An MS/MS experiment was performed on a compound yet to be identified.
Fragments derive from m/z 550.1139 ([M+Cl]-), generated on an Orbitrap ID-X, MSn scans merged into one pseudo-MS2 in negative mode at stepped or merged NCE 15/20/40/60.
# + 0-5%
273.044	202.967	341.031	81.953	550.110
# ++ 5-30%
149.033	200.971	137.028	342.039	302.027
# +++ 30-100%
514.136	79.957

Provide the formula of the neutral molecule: C21H24F3N5O5S. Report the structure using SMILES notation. Cc1[nH]nc(C(F)(F)F)c1Cc1sc2c(c1C(=O)N1CC(C)(O)CO1)c(=O)n(C)c(=O)n2C(C)C.
